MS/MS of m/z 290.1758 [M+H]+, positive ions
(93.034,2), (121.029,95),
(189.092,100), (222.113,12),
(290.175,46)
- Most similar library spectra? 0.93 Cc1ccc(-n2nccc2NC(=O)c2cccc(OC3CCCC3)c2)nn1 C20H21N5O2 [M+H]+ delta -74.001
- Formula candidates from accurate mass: C17H23NO3 (+2.5 ppm), C15H25F2NS (+3.3 ppm), C7H21F2N7O3 (+3.9 ppm), C12H23F4NO2 (+7.0 ppm), C14H27NO3S (-9.1 ppm); 11 CHNOPSFCl formulas within 10 ppm
- Formula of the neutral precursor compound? C17H23NO3
- Anyone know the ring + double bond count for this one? 7
- Which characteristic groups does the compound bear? amide, benzene ring, prenyl
- Enter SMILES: CC(C)=CCOc1cccc(C(=O)NCC2CCOC2)c1
- Instrument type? Bruker timsTOF Pro 2
- Collision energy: 20 eV
- CCS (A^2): 177.3
